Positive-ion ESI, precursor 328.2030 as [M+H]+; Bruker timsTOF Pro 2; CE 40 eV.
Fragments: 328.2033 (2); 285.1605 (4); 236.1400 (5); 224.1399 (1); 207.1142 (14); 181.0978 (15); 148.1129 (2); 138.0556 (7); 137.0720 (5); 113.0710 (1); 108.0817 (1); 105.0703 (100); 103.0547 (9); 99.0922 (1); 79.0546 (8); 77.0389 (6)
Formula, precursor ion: C19H26N3O2+. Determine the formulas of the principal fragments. 207.1142 C11H15N2O2+, 181.0978 C9H13N2O2+, 105.0703 C8H9+, 103.0547 C8H7+, 79.0546 C6H7+. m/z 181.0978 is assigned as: C9H13N2O2+. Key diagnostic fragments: 77.0389 = phenyl. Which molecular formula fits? C19H25N3O2. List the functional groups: amide; tertiary amine; benzene ring; piperazine. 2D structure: CC(C)c1cc(C(=O)N2CCN(CCc3ccccc3)CC2)no1.
